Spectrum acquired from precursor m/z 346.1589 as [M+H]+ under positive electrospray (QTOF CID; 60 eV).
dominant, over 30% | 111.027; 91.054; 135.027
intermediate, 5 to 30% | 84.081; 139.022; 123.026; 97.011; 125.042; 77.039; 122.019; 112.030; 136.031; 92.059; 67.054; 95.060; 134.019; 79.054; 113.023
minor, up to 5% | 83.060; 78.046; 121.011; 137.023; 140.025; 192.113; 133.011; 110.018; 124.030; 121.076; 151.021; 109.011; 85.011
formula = C18H23N3O2S
smiles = Cc1cnn(C2CCCN(C(=O)CC3OCCc4ccsc43)C2)c1
